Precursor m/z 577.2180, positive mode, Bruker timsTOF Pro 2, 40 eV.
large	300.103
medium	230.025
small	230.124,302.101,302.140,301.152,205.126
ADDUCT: [2M+Na]+
FORMULA: C15H19NO2S
SMILES: CCC(C)(C)NS(=O)(=O)c1ccc2ccccc2c1
